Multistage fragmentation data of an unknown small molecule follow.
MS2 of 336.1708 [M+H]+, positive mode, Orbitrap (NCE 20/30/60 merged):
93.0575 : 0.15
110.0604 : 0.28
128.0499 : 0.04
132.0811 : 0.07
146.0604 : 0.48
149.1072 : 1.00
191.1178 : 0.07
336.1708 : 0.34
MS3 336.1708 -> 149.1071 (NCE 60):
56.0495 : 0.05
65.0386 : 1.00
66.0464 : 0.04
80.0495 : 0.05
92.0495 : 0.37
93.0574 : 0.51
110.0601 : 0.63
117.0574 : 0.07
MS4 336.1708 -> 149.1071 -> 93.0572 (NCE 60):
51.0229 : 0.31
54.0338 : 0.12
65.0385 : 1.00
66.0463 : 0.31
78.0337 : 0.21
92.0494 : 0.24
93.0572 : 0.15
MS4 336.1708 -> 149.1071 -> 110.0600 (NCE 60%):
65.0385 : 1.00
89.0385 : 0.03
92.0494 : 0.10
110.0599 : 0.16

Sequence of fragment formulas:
C20H22N3O2+ -(C11H9NO2)-> C9H13N2+ -(C3H6N)-> C6H7N+
{"formula": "C20H21N3O2", "smiles": "O=C1CC(CC(=O)N(Cc2ccccn2)C2CC2)c2ccccc2N1"}
